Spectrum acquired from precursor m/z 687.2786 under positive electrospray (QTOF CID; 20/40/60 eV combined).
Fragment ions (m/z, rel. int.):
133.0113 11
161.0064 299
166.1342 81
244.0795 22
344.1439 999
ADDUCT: [2M+H]+
NEUTRAL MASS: 343.1354
FORMULA: C18H21N3O2S
SMILES: O=C(c1ccc2sccc2c1)N1CCC(N2CCCNC2=O)CC1
